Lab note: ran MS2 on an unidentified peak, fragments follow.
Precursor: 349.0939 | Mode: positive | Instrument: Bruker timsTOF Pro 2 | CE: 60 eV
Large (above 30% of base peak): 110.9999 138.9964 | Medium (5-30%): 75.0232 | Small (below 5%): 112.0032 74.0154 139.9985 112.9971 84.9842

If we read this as [M+H]+, the neutral should be 349.0939 - 1.0073 = 348.0866 Da.
Filtering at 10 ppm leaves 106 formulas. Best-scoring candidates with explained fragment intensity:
C11H18ClN6O3P -0.1 ppm, 100%
C12H18Cl2N6O2 -0.6 ppm, 100%
C17H17ClN2O4 -3.0 ppm, 100%
C15H16ClF3N2O2 +4.0 ppm, 99%
Although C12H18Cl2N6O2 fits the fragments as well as C15H16ClF3N2O2 does, the formula is C15H16ClF3N2O2 (+4.0 ppm, RDBE 7).
Can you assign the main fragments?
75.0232 C6H3+, loss of C9H14ClF3N2O2
74.0154 C6H2+, loss of C9H15ClF3N2O2
Candidate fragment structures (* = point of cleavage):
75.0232 *c1cccc(*)c1
74.0154 *c1cccc(*)c1
The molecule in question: 1-[4-(3-chlorobenzoyl)-1,4-diazepan-1-yl]-3,3,3-trifluoropropan-1-one (C15H16ClF3N2O2), SMILES O=C(CC(F)(F)F)N1CCCN(C(=O)c2cccc(Cl)c2)CC1.
